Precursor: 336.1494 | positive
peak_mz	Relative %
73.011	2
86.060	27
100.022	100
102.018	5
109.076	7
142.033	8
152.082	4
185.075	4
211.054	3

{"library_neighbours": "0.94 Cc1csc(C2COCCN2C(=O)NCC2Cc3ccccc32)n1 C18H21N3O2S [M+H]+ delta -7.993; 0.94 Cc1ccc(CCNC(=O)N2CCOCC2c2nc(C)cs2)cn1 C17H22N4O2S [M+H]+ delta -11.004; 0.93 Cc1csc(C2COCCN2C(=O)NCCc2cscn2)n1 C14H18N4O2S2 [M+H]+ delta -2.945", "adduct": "[M+H]+", "candidate_formulas": "C16H27Cl2NO2 (+0.7 ppm), C10H24F3N5S2 (-1.2 ppm), C15H21N5O2S (+1.6 ppm), C13H23FN3O4P (+3.3 ppm), C15H26FNO2S2 (+9.6 ppm); 47 CHNOPSFCl formulas within 10 ppm", "formula": "C15H21N5O2S", "fragments": "142.033 C6H8NOS+, 100.022 C4H6NS+, 86.060 C4H8NO+", "rdbe": "8", "smiles": "Cc1csc(C2COCCN2C(=O)NCCc2ccnn2C)n1", "instrument": "Bruker timsTOF Pro 2", "collision_energy": "40 eV", "ccs": "165.3"}
